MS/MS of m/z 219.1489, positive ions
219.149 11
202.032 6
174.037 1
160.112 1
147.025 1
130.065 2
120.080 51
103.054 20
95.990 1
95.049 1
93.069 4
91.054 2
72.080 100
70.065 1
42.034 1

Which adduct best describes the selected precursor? [M+H]+. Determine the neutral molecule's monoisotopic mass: 218.1419. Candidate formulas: C13H18N2O (-1.3 ppm). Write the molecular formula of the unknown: C13H18N2O. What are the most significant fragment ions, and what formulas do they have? 120.080 C8H10N+; 103.054 C8H7+; 93.069 C7H9+; 72.080 C4H10N+. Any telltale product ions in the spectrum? 120.080 = phenylalanine immonium, 91.054 = benzyl/tropylium. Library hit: (5R)-(+)-2,2,3-Trimethyl-5-benzyl-4-imidazolidinone. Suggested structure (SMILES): CN1C(=O)C(Cc2ccccc2)NC1(C)C. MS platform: Orbitrap ID-X. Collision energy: merged NCE 20/30/60.
